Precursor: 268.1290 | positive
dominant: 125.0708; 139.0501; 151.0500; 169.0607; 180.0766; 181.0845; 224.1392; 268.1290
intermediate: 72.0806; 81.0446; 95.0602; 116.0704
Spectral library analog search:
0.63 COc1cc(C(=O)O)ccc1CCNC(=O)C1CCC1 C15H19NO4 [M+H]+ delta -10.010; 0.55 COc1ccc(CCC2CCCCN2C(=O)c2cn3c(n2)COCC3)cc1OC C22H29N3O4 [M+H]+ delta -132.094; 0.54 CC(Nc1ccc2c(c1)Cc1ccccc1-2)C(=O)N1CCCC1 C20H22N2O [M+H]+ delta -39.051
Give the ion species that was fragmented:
[M+H]+
Empirical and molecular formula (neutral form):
C12H17N3O4
Top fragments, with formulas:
224.1392 C11H18N3O2+, 181.0845 C8H11N3O2+, 180.0766 C8H10N3O2+, 151.0500 C7H7N2O2+, 139.0501 C6H7N2O2+, 125.0708 C6H9N2O+, 95.0602 C5H7N2+, 72.0806 C4H10N+
What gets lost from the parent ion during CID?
CO2 (carbon dioxide) to 224.1392
Predicted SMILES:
CCCN(CC(=O)O)C(=O)c1cnc2n1CCOC2
Instrument:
Orbitrap ID-X
Energy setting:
45% (normalized)
